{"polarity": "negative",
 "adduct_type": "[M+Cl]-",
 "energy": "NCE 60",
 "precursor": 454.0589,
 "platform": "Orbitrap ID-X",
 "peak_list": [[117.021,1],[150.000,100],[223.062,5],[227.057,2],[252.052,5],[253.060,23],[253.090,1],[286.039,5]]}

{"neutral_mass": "419.0900", "formula": "C17H17N5O6S", "precursor_ion": "C17H17ClN5O6S-", "fragments": "150.000 C5H2N4S-", "groups": "alcohol; nitro; thioether; benzene ring; imidazole; pyrimidine", "smiles": "O=[N+]([O-])c1ccc(CSc2ncnc3c2ncn3C2OC(CO)C(O)C2O)cc1"}
